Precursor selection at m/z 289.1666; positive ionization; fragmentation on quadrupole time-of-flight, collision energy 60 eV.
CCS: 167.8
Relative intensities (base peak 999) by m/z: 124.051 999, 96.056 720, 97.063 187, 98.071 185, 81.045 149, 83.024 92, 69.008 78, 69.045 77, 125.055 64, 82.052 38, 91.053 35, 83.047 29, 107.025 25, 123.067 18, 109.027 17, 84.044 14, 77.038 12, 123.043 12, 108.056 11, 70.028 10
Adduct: [M+H]+
Neutral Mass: 288.1586
Precursor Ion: C15H21N4O2+
Fragments: 124.051 C5H6N3O+, 98.071 C4H8N3+, 96.056 C4H6N3+, 81.045 C4H5N2+, 69.008 C2HN2O+
Formula: C15H20N4O2
Rdbe: 8
Smiles: Cc1ccccc1OC(C)CNC(=O)Nc1ccn(C)n1
